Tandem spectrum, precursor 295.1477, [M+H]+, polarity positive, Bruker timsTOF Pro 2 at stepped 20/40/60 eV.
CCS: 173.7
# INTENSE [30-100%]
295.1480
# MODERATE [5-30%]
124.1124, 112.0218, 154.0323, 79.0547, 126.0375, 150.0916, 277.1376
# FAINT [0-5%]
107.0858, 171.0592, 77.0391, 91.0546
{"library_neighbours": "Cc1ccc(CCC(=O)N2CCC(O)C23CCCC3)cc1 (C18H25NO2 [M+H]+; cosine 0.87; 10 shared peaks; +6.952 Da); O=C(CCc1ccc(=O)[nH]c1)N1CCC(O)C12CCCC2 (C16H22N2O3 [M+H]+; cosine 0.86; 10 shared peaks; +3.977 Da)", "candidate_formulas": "C15H22N2O2S (+0.8 ppm), C17H23ClO2 (+6.0 ppm), C11H18N8S (+9.9 ppm); 26 CHNOPSFCl formulas within 10 ppm", "formula": "C15H22N2O2S", "fragments": "154.0323 C7H8NOS+, 126.0375 C6H8NS+, 124.1124 C8H14N+, 112.0218 C5H6NS+, 79.0547 C6H7+", "smiles": "Cc1ncsc1CCC(=O)N1CCC(O)C12CCCC2", "name": "1-{4-hydroxy-1-azaspiro[4.4]nonan-1-yl}-3-(4-methyl-1,3-thiazol-5-yl)propan-1-one"}
